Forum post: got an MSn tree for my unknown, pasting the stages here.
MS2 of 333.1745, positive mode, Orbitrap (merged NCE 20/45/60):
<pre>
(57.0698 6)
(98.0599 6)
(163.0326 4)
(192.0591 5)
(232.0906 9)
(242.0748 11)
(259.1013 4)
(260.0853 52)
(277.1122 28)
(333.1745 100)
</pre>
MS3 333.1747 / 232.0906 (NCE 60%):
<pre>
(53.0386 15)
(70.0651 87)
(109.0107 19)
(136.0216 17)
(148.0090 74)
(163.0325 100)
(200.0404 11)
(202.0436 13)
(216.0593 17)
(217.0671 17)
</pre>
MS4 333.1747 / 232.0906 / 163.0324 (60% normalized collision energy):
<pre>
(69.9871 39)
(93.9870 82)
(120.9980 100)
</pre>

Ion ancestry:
C17H25N4OS+, minus C5H11NO gives C12H14N3S+, minus C4H7N gives C8H7N2S+
ADDUCT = [M+H]+
FORMULA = C17H24N4OS
SMILES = CCc1cc2c(N3CCC(C(=O)NC(C)(C)C)C3)ncnc2s1
